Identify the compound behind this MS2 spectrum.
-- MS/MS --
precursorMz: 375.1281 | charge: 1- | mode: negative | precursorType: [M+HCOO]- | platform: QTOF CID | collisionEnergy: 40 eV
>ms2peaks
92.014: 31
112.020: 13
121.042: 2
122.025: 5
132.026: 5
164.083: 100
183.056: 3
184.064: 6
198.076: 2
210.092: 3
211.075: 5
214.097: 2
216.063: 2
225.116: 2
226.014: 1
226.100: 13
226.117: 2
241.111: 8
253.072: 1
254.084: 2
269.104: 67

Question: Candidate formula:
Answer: C14H17F3N4O2
Question: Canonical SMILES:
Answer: CN(C)c1ccc(C(=O)N2CC(C(N)=O)C(C(F)(F)F)C2)cn1
